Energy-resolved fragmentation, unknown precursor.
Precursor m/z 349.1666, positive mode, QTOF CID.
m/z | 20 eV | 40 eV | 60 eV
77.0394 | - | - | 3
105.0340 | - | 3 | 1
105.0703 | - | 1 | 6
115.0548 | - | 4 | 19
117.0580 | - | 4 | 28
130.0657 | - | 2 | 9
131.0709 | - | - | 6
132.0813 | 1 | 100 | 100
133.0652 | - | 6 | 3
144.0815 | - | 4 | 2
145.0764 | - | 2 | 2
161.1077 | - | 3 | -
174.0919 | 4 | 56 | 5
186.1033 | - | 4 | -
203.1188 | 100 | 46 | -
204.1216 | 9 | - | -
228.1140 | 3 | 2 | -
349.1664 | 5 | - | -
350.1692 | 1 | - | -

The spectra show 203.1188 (C12H15N2O+) as the strongest signal at low energy, with 132.0813 (C9H10N+) taking its place at high energy.
adduct	[M+H]+
formula	C20H20N4O2
smiles	c1cccc(-c2nc(CN3CCc4c(cccc4NC(C)=O)C3)no2)c1
name	N-{2-[(5-phenyl-1,2,4-oxadiazol-3-yl)methyl]-1,2,3,4-tetrahydroisoquinolin-5-yl}acetamide
